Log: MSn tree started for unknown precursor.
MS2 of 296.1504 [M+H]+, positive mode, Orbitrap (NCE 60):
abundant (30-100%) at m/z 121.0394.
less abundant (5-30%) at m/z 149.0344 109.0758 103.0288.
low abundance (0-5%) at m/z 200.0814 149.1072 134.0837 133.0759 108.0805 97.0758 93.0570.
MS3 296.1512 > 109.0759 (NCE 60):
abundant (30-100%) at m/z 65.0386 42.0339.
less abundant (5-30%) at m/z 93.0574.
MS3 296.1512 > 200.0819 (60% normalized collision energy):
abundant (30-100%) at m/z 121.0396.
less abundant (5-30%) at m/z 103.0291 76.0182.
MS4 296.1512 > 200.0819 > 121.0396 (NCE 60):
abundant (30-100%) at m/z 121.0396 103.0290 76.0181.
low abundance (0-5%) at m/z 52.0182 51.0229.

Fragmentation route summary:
C16H18N5O+ -(C10H9N3O)-> C6H9N2+
C16H18N5O+ -(C5H8N2)-> C11H10N3O+ -(C5H5N)-> C6H5N2O+
1. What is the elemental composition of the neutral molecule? C16H17N5O
2. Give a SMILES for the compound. Cc1[nH]nc(C)c1C1CCCN1C(=O)c1ccc(C#N)cn1
3. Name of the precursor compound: 6-[2-(3,5-dimethyl-1H-pyrazol-4-yl)pyrrolidine-1-carbonyl]pyridine-3-carbonitrile
